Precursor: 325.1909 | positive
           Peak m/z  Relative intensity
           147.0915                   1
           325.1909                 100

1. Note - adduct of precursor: [M+H]+
2. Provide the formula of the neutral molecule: C20H24N2O2
3. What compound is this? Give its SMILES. C(C(O)COc1ccc(C)c(C)c1)n1c(CC)nc2ccccc21
4. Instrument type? Orbitrap ID-X
5. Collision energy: NCE 20%
